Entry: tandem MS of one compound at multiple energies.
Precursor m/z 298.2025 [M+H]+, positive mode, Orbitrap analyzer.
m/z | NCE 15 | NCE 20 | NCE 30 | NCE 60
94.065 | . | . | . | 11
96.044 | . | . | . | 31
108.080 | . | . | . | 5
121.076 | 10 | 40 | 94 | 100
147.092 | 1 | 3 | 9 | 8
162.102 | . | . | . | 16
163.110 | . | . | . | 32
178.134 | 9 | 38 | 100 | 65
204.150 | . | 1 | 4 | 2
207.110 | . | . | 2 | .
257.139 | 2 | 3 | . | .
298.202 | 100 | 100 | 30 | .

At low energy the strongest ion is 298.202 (C17H24N5+), but at high energy 121.076 (C7H9N2+) outgrows it.
FRAGMENTS	178.134 C10H16N3+, 163.110 C9H13N3+, 162.102 C9H12N3+, 121.076 C7H9N2+
FORMULA	C17H23N5
SMILES	CCc1cc(CC)nc(N2CCN(c3ccccn3)CC2)n1
